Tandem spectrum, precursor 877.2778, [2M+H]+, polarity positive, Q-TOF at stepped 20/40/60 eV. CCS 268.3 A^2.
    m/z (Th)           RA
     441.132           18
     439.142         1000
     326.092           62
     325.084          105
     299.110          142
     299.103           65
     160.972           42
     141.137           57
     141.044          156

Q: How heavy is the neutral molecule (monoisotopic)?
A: 438.1338
Q: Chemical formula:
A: C19H24Cl2N6O2
Q: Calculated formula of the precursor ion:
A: C38H49Cl4N12O4+
Q: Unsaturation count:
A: 10
Q: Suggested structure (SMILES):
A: O=C(NCc1n[nH]c(=O)[nH]1)N1CCCC2(CCN(Cc3ccc(Cl)c(Cl)c3)C2)C1
